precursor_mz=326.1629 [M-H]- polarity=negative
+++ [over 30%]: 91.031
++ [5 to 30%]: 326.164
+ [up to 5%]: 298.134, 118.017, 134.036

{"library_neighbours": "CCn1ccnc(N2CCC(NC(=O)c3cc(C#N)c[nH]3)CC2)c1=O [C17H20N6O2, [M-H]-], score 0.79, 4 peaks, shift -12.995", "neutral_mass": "327.1695", "candidate_formulas": "C17H21N5O2 (+2.0 ppm), C10H26N5O5P (+9.2 ppm), C15H20F3N5 (+9.5 ppm); 30 CHNOPSFCl formulas within 10 ppm", "formula": "C17H21N5O2", "precursor_ion": "C17H20N5O2-", "groups": "amide; nitrile; pyrazole", "smiles": "CCn1nccc1C1OCCCC1CNC(=O)c1ccc(C#N)[nH]1", "instrument": "Bruker timsTOF Pro 2", "collision_energy": "40 eV", "ccs": "179.5"}
